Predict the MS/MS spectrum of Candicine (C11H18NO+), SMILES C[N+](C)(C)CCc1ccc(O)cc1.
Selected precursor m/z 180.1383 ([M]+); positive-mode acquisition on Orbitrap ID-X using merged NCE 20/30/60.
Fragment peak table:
121.064|100 C8H9O+, 180.138|36 C11H18NO+, 103.054|26 C8H7+, 91.054|21 C7H7+, 95.049|20 C6H7O+, 93.069|17 C7H9+, 60.080|16 C3H10N+, 77.038|3 C6H5+, 53.038|2 C4H5+
